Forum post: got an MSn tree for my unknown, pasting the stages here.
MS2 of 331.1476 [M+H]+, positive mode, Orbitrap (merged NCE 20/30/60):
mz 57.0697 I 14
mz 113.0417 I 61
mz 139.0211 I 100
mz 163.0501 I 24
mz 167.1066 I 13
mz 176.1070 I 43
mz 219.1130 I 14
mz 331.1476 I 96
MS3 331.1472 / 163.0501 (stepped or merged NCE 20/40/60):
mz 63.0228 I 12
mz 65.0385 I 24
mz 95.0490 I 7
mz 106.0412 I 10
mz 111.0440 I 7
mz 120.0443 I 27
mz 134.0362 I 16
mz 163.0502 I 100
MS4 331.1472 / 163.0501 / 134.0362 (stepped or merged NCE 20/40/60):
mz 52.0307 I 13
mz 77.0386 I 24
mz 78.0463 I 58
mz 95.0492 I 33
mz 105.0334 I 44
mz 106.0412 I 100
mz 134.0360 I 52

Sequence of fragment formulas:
C18H23N2O2S+, minus C10H16S gives C8H7N2O2+, minus HN2 gives C8H6O2+
FORMULA	C18H22N2O2S
NAME	N'-(3-butoxybenzylidene)-4,5-dimethyl-3-thiophenecarbohydrazide
SMILES	O=C(NN=Cc1cccc(OCCCC)c1)c1csc(C)c1C
